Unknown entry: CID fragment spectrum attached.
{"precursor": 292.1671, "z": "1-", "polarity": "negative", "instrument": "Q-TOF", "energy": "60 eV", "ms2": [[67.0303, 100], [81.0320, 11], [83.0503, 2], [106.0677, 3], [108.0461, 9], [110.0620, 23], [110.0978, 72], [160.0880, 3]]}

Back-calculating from [M-H]-, 292.1671 + 1.0073 yields a neutral mass of 293.1744 Da.
Mass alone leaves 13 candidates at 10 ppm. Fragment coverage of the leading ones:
C8H23N9OS -0.9 ppm, 94%
C15H23N3O3 +1.5 ppm, 100%
C12H24FN3O4 -2.4 ppm, 95%
C8H20FN9O2 +6.7 ppm, 95%
C13H20FN7 -7.0 ppm, 95%
Fragment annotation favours C15H23N3O3, with a +1.5 ppm error and RDBE of 6.
The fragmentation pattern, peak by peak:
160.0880 C9H10N3-, loss of C6H12O3
110.0620 C6H8NO-, loss of C9H14N2O2
108.0461 C6H6NO-, loss of C9H16N2O2
67.0303 C3H3N2-, loss of C12H19NO3
Record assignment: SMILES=CCC(CC)n1nccc1C(=O)NC1(C(=O)O)CCCC1; formula=C15H23N3O3
